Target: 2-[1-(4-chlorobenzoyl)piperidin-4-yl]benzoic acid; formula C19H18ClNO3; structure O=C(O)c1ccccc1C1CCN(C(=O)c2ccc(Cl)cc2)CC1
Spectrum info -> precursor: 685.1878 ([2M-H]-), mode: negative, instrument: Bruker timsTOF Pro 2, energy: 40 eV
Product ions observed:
Peak m/z,Intensity,Annotation
342.090,1000,C19H17ClNO3-
298.102,117,C18H17ClNO-
262.123,77,C18H16NO-
186.091,25,C12H12NO-
